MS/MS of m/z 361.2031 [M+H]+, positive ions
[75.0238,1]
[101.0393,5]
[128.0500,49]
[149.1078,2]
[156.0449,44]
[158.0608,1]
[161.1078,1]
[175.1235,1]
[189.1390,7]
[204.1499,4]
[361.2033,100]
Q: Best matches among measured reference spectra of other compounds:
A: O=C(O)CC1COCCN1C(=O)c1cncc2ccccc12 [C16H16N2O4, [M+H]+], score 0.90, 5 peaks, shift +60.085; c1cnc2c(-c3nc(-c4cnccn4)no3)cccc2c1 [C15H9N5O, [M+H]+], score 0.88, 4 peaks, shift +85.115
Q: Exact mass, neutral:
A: 360.1950
Q: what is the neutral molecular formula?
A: C22H24N4O
Q: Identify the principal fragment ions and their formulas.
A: 204.1499 C12H18N3+; 189.1390 C12H17N2+; 156.0449 C10H6NO+; 128.0500 C9H6N+
Q: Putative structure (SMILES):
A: c1cccc2cc(C(=O)N3CCCC(c4ncc5n4CCCC5)C3)cnc12
Q: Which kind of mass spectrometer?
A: Bruker timsTOF Pro 2
Q: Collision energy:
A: 20/40/60 eV combined
Q: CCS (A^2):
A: 192.6
